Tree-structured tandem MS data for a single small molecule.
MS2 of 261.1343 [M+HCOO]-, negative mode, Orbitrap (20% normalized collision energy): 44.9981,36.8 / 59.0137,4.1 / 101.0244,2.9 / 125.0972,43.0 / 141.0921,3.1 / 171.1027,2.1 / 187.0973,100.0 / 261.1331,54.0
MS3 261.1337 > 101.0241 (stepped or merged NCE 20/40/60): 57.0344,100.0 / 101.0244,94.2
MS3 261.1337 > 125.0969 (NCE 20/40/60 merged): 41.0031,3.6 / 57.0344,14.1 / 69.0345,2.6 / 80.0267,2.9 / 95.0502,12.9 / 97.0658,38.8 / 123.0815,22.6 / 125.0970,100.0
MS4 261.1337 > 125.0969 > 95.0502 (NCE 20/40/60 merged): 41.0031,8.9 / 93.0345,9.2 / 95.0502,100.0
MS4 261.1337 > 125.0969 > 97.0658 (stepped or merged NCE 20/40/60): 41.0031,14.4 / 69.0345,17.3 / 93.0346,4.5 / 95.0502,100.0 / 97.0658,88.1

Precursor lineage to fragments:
C12H21O6- -(C8H16O3)-> C4H5O3-
C12H21O6- -(C4H8O5)-> C8H13O- -(C2H6)-> C6H7O-
C12H21O6- -(C4H8O5)-> C8H13O- -(C2H4)-> C6H9O-
1. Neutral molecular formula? C11H20O4
2. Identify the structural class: Lipids and lipid-like molecules > Fatty Acyls > Fatty alcohols
3. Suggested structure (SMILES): CCCCCC(O)C1CC(CO)OC1=O
4. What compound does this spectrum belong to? 3-(1-hydroxyhexyl)-5-(hydroxymethyl)oxolan-2-one
